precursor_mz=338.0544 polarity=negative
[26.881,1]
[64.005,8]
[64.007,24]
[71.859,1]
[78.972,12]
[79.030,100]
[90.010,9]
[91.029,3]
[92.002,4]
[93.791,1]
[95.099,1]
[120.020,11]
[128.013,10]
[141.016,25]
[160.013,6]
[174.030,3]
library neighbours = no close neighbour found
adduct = [M-H]-
neutral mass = 339.0613
candidate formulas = C10H12F3N5O3S (+1.1 ppm), C18H11F2N3S (-7.4 ppm), C9H18N5O3PS2 (+8.3 ppm); 97 CHNOPSFCl formulas within 10 ppm
formula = C10H12F3N5O3S
fragments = 92.002 C4N2O-, 79.030 C4H3N2-, 78.972 HNO2S-
groups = sulfonamide, pyrazole, trifluoromethyl
smiles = Cn1cc(-c2noc(CCNS(C)(=O)=O)n2)c(C(F)(F)F)n1
name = N-(2-{3-[1-methyl-3-(trifluoromethyl)-1H-pyrazol-4-yl]-1,2,4-oxadiazol-5-yl}ethyl)methanesulfonamide
instrument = Bruker timsTOF Pro 2
collision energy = 60 eV
ccs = 176.9
